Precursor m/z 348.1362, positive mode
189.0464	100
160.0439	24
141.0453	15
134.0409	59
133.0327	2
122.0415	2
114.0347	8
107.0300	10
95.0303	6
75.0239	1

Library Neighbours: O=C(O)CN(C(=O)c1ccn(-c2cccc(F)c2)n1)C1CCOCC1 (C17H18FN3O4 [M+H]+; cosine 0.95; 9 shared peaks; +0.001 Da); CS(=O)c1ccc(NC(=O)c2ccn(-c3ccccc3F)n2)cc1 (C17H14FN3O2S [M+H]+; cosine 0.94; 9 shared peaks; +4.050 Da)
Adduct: [M+H]+
Candidate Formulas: C17H18FN3O4 (+2.3 ppm), C15H18ClN7O (+8.0 ppm), C10H23FN3O7P (+9.1 ppm); 73 CHNOPSFCl formulas within 10 ppm
Formula: C17H18FN3O4
Fragments: 189.0464 C10H6FN2O+; 160.0439 C9H5FN2+; 95.0303 C6H4F+
Rdbe: 10
Smiles: O=C(O)CN(C(=O)c1ccn(-c2ccccc2F)n1)C1CCOCC1
Instrument: Bruker timsTOF Pro 2
Collision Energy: 60 eV
Ccs: 257.5
